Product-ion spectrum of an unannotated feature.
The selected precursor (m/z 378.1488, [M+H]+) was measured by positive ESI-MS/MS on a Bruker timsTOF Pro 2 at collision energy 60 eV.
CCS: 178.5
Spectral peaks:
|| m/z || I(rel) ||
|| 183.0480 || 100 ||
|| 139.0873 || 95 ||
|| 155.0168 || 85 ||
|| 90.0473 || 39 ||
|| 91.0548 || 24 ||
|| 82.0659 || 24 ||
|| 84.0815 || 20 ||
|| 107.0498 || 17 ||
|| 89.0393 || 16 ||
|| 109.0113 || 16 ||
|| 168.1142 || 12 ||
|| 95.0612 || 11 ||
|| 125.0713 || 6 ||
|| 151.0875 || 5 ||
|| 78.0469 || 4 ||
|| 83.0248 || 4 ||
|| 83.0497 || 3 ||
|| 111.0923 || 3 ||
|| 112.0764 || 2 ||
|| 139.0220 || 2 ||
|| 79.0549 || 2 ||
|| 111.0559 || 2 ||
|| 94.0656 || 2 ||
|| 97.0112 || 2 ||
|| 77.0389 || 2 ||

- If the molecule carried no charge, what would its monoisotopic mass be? 377.1409
- Ion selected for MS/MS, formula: C18H24N3O4S+
- Which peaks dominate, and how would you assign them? 183.0480 C9H11O2S+, 155.0168 C7H7O2S+, 139.0873 C7H11N2O+, 91.0548 C7H7+, 90.0473 C7H6+
- What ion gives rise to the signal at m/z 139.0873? C7H11N2O+
- Which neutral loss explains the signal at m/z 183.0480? C9H13N3O2
- Any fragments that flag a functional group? 91.0548 = benzyl/tropylium; 84.0815 = tetrahydropyridinium (piperidine type)
- Molecular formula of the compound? C18H23N3O4S
- Calc. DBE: 9
- What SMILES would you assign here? CCS(=O)(=O)c1cccc(CC(=O)N2CCCC(c3nc(C)no3)C2)c1
- Record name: 2-[3-(ethanesulfonyl)phenyl]-1-[3-(3-methyl-1,2,4-oxadiazol-5-yl)piperidin-1-yl]ethan-1-one
